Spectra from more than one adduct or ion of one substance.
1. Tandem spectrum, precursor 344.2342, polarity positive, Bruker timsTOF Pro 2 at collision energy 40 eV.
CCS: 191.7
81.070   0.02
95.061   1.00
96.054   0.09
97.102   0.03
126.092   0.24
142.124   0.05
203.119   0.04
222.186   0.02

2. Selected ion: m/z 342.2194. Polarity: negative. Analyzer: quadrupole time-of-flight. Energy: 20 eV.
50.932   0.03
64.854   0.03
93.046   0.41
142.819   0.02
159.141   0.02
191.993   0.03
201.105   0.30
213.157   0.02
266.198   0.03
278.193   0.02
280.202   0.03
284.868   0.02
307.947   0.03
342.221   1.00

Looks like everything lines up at 343.2269 from 344.2342 as [M+H]+, 343.2267 from 342.2194 as [M-H]- neutral.
formula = C20H29N3O2
fragments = from the [M-H]- precursor, 201.105 C12H13N2O-; 93.046 C5H5N2-
smiles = O=C(CC1CCCCC1)NC1CCC(C(=O)Nc2ccncc2)CC1
